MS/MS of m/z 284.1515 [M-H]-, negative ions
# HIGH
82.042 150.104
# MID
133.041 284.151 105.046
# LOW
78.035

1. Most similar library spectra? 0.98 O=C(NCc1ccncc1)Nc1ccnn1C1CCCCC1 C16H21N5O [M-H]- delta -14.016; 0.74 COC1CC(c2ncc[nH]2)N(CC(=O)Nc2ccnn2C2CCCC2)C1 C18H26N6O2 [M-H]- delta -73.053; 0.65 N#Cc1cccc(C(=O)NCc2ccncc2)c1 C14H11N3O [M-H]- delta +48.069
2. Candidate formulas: C11H24FNO6 (0.0 ppm), C15H19N5O (-0.6 ppm), C14H24ClN3O (-7.1 ppm); 14 CHNOPSFCl formulas within 10 ppm
3. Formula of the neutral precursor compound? C15H19N5O
4. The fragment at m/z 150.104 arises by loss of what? C7H6N2O
5. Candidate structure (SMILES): O=C(NCc1ccncc1)Nc1ccnn1C1CCCC1
6. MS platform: Bruker timsTOF Pro 2
7. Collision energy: 20/40/60 eV combined
8. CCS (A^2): 173.7
